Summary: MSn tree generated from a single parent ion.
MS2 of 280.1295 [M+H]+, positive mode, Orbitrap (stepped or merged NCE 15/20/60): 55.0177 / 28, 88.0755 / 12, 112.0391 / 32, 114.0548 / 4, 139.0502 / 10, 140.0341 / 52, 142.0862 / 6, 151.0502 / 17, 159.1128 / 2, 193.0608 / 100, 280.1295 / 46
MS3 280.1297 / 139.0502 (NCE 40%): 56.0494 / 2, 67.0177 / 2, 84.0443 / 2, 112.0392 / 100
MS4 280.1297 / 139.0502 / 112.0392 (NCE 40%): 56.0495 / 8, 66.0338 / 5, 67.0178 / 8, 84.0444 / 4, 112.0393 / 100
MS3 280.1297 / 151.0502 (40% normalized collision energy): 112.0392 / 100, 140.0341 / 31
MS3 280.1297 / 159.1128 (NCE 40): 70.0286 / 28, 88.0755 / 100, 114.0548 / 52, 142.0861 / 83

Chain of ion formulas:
C13H18N3O4+, minus C7H11NO2 gives C6H7N2O2+, minus CHN gives C5H6NO2+
C13H18N3O4+, minus C6H11NO2 gives C7H7N2O2+
C13H18N3O4+, minus C6H3NO2 gives C7H15N2O2+
FORMULA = C13H17N3O4
SMILES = O=C(NCCC(=O)N1CCOCC1)c1ncccc1O
